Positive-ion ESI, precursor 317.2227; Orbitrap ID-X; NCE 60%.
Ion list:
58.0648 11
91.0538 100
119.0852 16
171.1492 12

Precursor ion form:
[M+H]+
Anyone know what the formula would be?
C19H28N2O2
Any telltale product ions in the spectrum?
91.0538 = benzyl/tropylium
In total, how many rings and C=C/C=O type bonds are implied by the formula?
7
Canonical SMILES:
CCC(C(=O)N1CCCN(C2CCOC2)CC1)c1ccccc1
